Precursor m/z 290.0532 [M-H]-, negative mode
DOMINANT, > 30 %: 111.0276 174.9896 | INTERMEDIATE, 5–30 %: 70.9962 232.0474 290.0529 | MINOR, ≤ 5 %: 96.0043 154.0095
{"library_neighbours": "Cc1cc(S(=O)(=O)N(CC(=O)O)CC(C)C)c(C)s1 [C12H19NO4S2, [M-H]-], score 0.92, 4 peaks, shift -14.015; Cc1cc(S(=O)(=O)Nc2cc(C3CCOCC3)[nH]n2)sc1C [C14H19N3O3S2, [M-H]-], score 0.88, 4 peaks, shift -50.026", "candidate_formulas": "C7H5F4N9 (+0.2 ppm), C11H17NO4S2 (+2.0 ppm), C14H8F3N3O (-5.1 ppm), C10H12F2N3O3P (+7.0 ppm), C15H9N5S (+9.0 ppm); 47 CHNOPSFCl formulas within 10 ppm", "formula": "C11H17NO4S2", "fragments": "232.0474 C9H14NO2S2-; 174.9896 C6H7O2S2-; 111.0276 C6H7S-", "rdbe": "4", "smiles": "Cc1cc(C)c(S(=O)(=O)N(CC(=O)O)C(C)C)s1", "instrument": "Bruker timsTOF Pro 2", "collision_energy": "stepped 20/40/60 eV", "ccs": "163.4"}
